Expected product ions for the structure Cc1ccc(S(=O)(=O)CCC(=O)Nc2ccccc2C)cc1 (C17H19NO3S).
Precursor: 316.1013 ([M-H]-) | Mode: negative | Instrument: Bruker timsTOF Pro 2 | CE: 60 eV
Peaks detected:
- [63.963, 0.87]
- [91.055, 1.00]
- [107.050, 0.22]
- [107.054, 0.25]
- [132.045, 0.03]
- [132.050, 0.04]
- [155.017, 0.45]
- [155.052, 0.03]
